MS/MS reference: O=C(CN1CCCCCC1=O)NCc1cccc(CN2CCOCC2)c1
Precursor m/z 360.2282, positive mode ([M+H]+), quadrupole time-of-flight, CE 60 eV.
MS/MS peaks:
210.1288 3
132.0819 2
126.0919 39
124.0767 4
120.0815 10
105.0706 31
103.0551 4
98.0970 100
96.0819 3
95.0499 6
91.0554 3
81.0709 3
79.0548 6
77.0393 5
Collision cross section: 181.8
